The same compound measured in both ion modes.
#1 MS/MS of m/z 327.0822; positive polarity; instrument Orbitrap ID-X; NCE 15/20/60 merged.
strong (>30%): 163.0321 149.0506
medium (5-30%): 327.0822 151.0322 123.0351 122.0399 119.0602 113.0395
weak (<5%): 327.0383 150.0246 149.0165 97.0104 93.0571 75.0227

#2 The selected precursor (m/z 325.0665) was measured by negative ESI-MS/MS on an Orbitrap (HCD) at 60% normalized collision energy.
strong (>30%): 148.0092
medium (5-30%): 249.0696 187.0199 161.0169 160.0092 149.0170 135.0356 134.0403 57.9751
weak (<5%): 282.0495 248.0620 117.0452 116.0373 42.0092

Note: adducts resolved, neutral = 326.0749 from 327.0822 as [M+H]+, 326.0738 from 325.0665 as [M-H]-.
1. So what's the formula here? C15H11FN6S
2. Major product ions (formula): from the [M+H]+ precursor, 163.0321 C8H7N2S+, 151.0322 C7H7N2S+, 119.0602 C7H7N2+
3. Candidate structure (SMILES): c1cc(-n2nnnc2CSc2nc3ccccc3[nH]2)ccc1F
